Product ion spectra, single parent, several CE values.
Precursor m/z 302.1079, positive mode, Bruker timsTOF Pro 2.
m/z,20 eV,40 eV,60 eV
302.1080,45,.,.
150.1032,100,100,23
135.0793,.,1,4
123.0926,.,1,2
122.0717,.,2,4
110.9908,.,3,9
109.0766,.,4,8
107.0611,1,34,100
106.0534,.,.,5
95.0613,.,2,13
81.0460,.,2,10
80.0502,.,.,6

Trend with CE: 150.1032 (C8H12N3+) dominant early, 107.0611 (C6H7N2+) dominant late.
adduct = [M+H]+
fragments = 150.1032 C8H12N3+, 107.0611 C6H7N2+, 95.0613 C5H7N2+
formula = C14H15N5OS
smiles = CC(c1nnc(-c2cccs2)o1)N1CCn2ccnc2C1
